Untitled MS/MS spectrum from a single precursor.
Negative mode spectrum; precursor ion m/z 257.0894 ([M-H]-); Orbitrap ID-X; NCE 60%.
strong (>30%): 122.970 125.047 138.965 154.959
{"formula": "C9H14N4O5", "smiles": "NC(=O)c1ncn(C2OC(CO)C(O)C2O)c1N", "name": "Acadesine", "reported_from": "Neurospora crassa"}
